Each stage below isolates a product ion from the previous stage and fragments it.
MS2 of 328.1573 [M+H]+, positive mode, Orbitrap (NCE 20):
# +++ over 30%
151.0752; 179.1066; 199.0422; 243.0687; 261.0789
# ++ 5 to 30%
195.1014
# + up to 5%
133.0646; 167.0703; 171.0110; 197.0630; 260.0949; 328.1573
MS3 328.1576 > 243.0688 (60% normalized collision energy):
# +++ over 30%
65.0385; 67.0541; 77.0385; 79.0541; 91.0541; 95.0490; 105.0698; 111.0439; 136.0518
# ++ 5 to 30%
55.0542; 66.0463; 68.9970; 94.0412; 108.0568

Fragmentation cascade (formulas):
C16H26NO4S+ -(C5H11N)-> C11H15O4S+
- Which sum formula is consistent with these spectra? C16H25NO4S
- Translate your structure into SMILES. CCOc1cc(S(=O)(=O)NC2CCCC2)c(OCC)cc1C
